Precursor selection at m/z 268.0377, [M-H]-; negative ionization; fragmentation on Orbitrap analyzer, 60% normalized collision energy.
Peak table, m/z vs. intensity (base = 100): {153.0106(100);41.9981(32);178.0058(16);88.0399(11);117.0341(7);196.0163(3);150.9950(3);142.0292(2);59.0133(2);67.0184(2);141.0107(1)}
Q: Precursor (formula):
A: C12H11ClNO4-
Q: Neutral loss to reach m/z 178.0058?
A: C3H6O3
Q: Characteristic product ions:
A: 59.0133 = acetate or sugar cross-ring ion, 41.9981 = cyanate
Q: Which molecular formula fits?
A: C12H12ClNO4
Q: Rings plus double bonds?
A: 7
Q: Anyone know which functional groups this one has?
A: carboxylic acid, amide, benzene ring, aryl chloride
Q: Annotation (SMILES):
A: C(CNC(=O)C1Cc2cc(Cl)ccc2O1)C(=O)O
